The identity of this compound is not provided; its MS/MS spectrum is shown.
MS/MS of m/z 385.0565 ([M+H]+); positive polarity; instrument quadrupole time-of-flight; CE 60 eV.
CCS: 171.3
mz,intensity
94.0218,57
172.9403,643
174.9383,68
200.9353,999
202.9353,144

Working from [M+H]+: M = 385.0565 - 1.0073 = 384.0492 Da.
Allowing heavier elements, C16H18BrFN2O3 fits at +1.9 ppm (RDBE 8).
Fragments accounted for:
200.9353 C7H3BrFO+, loss of C9H16N2O2
172.9403 C6H3BrF+, loss of C10H16N2O3
94.0218 C6H3F+, loss of C10H16BrN2O3
Substructures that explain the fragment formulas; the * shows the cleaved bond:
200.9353 *C(=O)c1cc(F)ccc1Br
172.9403 *c1cc(F)ccc1Br
94.0218 *c1ccc(F)cc1*
Everything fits (3aS,6aS)-4-(2-bromo-5-fluorobenzoyl)-N,N-dimethyl-hexahydro-2H-furo[3,2-b]pyrrole-5-carboxamide, C16H18BrFN2O3, SMILES CN(C)C(=O)C1CC2OCCC2N1C(=O)c1cc(F)ccc1Br.
